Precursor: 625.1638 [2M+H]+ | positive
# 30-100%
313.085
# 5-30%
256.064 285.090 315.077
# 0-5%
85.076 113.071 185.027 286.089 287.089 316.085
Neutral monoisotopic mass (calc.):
312.0780
Formula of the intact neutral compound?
C13H16N2O5S
Groups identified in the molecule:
amide; lactam; sulfone; benzene ring; piperazine
Molecular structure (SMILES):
c1(S(C)(=O)=O)cccc(OCC(=O)N2CCNC(=O)C2)c1
Which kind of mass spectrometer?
Bruker timsTOF Pro 2
Collision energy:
40 eV
Collision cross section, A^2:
223.3
